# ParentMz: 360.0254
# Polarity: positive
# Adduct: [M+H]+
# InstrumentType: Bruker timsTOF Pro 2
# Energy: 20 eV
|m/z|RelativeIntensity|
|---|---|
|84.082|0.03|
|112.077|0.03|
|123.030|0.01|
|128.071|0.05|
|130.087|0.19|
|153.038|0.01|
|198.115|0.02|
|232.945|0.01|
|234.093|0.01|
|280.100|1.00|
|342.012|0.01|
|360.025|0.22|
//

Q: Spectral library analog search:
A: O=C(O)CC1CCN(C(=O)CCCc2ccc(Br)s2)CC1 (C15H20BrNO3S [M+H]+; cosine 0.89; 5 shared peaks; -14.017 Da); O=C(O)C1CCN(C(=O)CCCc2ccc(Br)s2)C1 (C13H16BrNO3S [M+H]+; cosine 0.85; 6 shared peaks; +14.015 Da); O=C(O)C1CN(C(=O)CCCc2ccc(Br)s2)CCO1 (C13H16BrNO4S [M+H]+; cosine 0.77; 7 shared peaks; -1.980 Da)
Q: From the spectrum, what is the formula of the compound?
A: C14H18BrNO3S
Q: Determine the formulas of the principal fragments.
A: 280.100 C14H18NO3S+, 130.087 C6H12NO2+, 128.071 C6H10NO2+
Q: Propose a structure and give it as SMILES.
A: CC1(C(=O)O)CCN(C(=O)CCCc2ccc(Br)s2)C1
